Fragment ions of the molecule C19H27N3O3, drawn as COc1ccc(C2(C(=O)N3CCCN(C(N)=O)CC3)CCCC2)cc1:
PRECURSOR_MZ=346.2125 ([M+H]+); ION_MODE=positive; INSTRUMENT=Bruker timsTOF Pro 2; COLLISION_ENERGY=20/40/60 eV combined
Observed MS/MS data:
- 175.113=1.00 "C12H15O+"
- 121.065=0.59 "C8H9O+"
- 101.108=0.07 "C5H13N2+"
- 144.113=0.05 "C6H14N3O+"
- 346.212=0.04 "C19H28N3O3+"
- 134.073=0.02 "C7H8N3+"
